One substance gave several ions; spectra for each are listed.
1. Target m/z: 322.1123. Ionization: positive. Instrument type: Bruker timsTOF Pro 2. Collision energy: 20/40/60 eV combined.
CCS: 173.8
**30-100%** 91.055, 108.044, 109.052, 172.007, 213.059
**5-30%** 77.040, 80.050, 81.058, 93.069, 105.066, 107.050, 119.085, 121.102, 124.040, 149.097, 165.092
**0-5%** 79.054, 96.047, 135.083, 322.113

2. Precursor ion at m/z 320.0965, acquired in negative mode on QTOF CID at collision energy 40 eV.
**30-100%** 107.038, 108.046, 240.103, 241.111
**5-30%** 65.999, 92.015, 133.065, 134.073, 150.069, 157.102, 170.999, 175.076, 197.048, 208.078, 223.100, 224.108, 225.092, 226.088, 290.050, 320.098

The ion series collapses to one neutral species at 321.1050 from 322.1123 as [M+H]+, 321.1038 from 320.0965 as [M-H]-.
Chemical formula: C16H19NO4S
What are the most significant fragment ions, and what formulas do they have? from the [M+H]+ precursor, 213.059 C10H13O3S+, 172.007 C6H6NO3S+, 109.052 C6H7NO+, 108.044 C6H6NO+, 91.055 C7H7+
Identify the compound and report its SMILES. COc1ccc(C(C)C)cc1S(=O)(=O)Nc1cccc(O)c1
